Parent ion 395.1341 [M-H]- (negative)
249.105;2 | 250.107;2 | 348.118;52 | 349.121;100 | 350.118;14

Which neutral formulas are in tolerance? C18H19F3N4O3 (+1.1 ppm), C10H27Cl2FN8OS (+6.1 ppm), C16H29Cl2F3O3 (-8.1 ppm); 142 CHNOPSFCl formulas within 10 ppm. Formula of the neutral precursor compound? C18H19F3N4O3. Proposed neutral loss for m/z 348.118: CH2FN. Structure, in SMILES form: COc1cc(C(F)(F)F)ncc1NC(=O)NCCC(=O)NCc1ccccc1. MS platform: Bruker timsTOF Pro 2. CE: 20 eV. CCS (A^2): 193.7.
